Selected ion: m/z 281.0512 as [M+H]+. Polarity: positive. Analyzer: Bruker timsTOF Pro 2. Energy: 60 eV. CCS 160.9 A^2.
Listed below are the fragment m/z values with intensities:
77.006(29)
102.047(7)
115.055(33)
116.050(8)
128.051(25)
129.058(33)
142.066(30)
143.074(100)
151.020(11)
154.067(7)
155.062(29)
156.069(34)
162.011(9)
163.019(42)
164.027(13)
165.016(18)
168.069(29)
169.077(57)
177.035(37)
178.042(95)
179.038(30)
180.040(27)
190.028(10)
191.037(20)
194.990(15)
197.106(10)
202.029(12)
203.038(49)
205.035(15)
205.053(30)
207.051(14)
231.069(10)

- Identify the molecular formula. C13H13ClN2OS
- Best-matching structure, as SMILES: O=S1CCN(c2ccnc3ccc(Cl)cc23)CC1
- Which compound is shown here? 4-(6-chloroquinolin-4-yl)-1lambda4-thiomorpholin-1-one
